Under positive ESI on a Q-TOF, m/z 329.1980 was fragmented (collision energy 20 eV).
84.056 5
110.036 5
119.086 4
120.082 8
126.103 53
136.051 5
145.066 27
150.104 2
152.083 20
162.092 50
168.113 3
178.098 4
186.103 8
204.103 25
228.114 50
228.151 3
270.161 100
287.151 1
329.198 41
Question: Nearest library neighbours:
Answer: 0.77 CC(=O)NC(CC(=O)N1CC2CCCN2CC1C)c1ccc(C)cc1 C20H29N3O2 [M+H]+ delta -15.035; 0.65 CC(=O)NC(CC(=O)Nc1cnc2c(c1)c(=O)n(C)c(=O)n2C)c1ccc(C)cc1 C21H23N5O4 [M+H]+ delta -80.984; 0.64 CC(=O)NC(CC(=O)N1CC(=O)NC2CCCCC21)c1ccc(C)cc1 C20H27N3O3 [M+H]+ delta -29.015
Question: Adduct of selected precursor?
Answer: [M+H]+
Question: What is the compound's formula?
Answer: C18H24N4O2
Question: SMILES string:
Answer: CC(=O)NC(CC(=O)Nc1ccnn1C(C)C)c1ccc(C)cc1
